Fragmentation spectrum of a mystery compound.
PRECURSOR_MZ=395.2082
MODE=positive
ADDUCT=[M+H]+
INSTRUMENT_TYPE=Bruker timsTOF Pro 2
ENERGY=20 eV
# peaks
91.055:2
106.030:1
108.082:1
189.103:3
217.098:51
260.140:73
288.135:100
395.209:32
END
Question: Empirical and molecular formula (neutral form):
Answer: C22H26N4O3
Question: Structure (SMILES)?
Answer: C1C(C(=O)NC(C)C(=O)NCc2ccccc2)CCCN1C(=O)c1ccncc1
